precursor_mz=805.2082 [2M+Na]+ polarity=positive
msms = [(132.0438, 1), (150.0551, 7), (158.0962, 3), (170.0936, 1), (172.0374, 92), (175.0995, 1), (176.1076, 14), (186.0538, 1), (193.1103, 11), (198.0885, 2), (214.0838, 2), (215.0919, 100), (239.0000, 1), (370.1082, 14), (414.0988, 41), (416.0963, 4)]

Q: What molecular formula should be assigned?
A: C19H21NO6S
Q: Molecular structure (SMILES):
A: CCCCN(c1ccccc1C(=O)O)S(=O)(=O)c1ccc2c(c1)OCCO2
Q: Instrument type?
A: Bruker timsTOF Pro 2
Q: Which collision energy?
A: 60 eV
Q: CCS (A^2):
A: 286.5
